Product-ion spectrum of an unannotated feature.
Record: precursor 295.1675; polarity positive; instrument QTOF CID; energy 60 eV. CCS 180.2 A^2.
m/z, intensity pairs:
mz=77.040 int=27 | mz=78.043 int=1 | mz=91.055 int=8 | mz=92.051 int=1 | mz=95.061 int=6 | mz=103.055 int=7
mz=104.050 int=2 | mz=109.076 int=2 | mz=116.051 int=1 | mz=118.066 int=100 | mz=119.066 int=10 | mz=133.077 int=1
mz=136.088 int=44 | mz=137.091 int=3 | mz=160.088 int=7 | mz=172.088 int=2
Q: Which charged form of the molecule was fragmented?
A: [M+H]+
Q: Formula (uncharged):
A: C16H18N6
Q: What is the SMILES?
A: Cc1cc(NCc2nnc(-c3ccccc3)n2C)nc(C)n1
